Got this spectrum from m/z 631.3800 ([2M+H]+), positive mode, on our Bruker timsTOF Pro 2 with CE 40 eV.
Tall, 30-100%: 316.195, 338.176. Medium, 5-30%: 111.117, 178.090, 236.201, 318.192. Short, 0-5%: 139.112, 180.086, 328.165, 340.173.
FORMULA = C16H29NO3S
PRECURSOR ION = C32H59N2O6S2+
FRAGMENTS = 316.195 C16H30NO3S+; 178.090 C7H16NO2S+; 111.117 C8H15+
GROUPS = amide; sulfone
SMILES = CCC1CCCCC1C(=O)NC1CCCC(S(C)(=O)=O)C1
NAME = 2-ethyl-N-(3-methanesulfonylcyclohexyl)cyclohexane-1-carboxamide
